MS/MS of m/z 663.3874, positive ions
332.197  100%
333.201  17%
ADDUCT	[2M+H]+
NEUTRAL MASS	331.1896
FORMULA	C18H25N3O3
INSTRUMENT	Bruker timsTOF Pro 2
COLLISION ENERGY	20 eV
CCS	255.2
